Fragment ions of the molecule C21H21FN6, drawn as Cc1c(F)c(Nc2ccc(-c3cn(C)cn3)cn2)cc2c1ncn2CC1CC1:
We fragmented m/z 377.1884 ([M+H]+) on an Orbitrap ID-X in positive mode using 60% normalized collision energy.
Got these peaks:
{303.1353|1.00 C17H15N6+; 302.1276|0.57 C17H14N6+; 315.1354|0.57 C18H15N6+; 307.1104|0.29 C16H12FN6+; 55.0542|0.26 C4H7+; 173.0824|0.26 C9H9N4+; 146.0713|0.24 C8H8N3+; 301.1199|0.21 C17H13N6+; 321.1259|0.17 C17H14FN6+; 288.1125|0.16 C16H12N6+; 105.0448|0.13; 316.1431|0.12 C18H16N6+}
